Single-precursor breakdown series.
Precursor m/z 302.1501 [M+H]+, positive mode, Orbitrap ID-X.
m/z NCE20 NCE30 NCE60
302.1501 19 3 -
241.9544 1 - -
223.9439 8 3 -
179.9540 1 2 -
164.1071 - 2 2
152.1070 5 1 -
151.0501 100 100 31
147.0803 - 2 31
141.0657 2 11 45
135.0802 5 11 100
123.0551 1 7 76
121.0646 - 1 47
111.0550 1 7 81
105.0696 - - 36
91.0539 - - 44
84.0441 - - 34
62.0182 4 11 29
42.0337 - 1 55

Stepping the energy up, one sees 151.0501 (C7H7N2O2+) lose its lead to 135.0802 (C9H11O+).
FRAGMENTS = 151.0501 C7H7N2O2+, 147.0803 C10H11O+, 135.0802 C9H11O+, 123.0551 C6H7N2O+, 121.0646 C8H9O+, 111.0550 C5H7N2O+, 105.0696 C8H9+, 91.0539 C7H7+
FORMULA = C16H19N3O3
SMILES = COc1ccc(CCNC(=O)Cn2cncc(C)c2=O)cc1
